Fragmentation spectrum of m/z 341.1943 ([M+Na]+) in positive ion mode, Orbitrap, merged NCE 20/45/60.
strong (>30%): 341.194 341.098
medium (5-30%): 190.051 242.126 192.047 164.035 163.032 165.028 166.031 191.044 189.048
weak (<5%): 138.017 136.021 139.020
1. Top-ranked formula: C17H26N4O2
2. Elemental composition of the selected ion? C17H26N4NaO2+
3. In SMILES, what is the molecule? CC(C)(C)NC(=O)N1CCC(COc2ccc(C3CC3)nn2)C1
4. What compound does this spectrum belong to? N-tert-butyl-3-{[(6-cyclopropylpyridazin-3-yl)oxy]methyl}pyrrolidine-1-carboxamide
